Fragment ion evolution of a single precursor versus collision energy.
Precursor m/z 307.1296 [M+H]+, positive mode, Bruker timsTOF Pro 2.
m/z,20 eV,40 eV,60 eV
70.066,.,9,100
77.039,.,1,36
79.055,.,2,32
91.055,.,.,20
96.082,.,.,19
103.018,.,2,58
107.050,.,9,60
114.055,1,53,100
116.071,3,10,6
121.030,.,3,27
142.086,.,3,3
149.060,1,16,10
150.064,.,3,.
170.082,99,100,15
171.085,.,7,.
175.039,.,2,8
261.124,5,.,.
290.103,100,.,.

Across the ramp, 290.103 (C15H16NO5+) is the base peak at the low end and 114.055 (C5H8NO2+) at the high end.
- Peak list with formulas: 290.103 C15H16NO5+; 170.082 C8H12NO3+; 149.060 C9H9O2+; 121.030 C7H5O2+; 116.071 C5H10NO2+; 114.055 C5H8NO2+; 107.050 C7H7O+; 103.018 C7H3O+
- Which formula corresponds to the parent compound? C15H18N2O5
- Putative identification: (2R)-1-[3-(4-carbamoylphenoxy)propanoyl]pyrrolidine-2-carboxylic acid
- Connectivity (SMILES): NC(=O)c1ccc(OCCC(=O)N2CCCC2C(=O)O)cc1
